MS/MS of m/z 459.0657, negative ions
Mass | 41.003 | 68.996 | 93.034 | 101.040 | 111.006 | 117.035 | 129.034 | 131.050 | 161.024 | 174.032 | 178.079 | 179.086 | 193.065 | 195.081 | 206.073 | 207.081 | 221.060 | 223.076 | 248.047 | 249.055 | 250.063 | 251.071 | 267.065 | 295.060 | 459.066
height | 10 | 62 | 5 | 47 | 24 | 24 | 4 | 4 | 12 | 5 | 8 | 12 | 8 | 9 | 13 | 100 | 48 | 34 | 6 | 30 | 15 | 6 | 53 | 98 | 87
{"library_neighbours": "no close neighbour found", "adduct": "[M-H]-", "formula": "C21H14F6O5", "rdbe": "12", "class": "Coumarins and derivatives / Hydroxycoumarins", "smiles": "CC(OC(=O)c1ccc(Cc2c(O)c3ccccc3oc2=O)cc1)(C(F)(F)F)C(F)(F)F", "name": "Tecarfarin", "instrument": "Orbitrap ID-X, MSn scans merged into one pseudo-MS2", "collision_energy": "NCE 20/40/45/60 merged"}
